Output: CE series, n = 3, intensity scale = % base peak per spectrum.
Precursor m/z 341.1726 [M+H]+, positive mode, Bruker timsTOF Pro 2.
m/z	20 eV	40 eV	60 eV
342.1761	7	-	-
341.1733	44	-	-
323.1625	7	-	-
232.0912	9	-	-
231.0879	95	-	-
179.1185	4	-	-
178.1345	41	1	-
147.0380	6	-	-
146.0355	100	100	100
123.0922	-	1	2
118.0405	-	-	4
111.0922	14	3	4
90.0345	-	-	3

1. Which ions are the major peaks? 231.0879 C11H11N4O2+, 178.1345 C10H16N3+, 146.0355 C7H4N3O+, 111.0922 C6H11N2+
2. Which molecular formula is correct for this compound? C17H20N6O2
3. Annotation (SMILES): Cc1nn(C)c(C)c1C1OCCC1NC(=O)c1cnn2ncccc12
